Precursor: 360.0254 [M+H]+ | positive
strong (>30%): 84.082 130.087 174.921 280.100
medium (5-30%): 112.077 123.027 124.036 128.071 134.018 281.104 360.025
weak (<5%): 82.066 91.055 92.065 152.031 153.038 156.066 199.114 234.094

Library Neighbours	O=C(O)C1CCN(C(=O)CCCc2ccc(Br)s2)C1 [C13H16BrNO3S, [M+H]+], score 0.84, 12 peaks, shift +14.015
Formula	C14H18BrNO3S
Precursor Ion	C14H19BrNO3S+
Fragments	280.100 C14H18NO3S+; 174.921 C5H4BrS+; 84.082 C5H10N+
Smiles	CC1(C(=O)O)CCN(C(=O)CCCc2ccc(Br)s2)C1
Name	1-[4-(5-bromothiophen-2-yl)butanoyl]-3-methylpyrrolidine-3-carboxylic acid
Instrument	Bruker timsTOF Pro 2
Collision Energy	20/40/60 eV combined
Ccs	170.5
